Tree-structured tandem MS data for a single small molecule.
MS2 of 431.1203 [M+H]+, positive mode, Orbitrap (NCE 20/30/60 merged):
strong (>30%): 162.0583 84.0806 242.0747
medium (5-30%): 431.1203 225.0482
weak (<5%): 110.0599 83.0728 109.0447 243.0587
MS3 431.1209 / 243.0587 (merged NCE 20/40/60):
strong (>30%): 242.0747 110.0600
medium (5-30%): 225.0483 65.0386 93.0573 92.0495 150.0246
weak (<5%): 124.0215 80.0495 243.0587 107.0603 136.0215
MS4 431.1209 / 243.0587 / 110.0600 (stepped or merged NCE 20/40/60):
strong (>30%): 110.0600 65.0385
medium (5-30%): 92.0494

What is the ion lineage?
C20H23N4O3S2+, minus C7H12N2O2S gives C13H11N2OS+, minus C7H3NS gives C6H8NO+
formula	C20H22N4O3S2
smiles	CS(=O)(=O)N1CCCCC1C(=O)N(Cc1ccccn1)c1nc2ccccc2s1
